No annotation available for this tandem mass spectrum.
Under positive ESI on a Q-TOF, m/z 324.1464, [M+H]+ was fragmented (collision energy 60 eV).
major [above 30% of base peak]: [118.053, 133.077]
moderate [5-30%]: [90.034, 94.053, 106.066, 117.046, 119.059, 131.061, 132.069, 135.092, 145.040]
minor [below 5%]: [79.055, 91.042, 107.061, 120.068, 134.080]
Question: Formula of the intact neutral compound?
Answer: C17H17N5O2
Question: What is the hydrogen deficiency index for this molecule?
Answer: 12
Question: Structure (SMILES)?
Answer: O=C(NC1(c2ncccn2)CCOCC1)c1n[nH]c2ccccc12
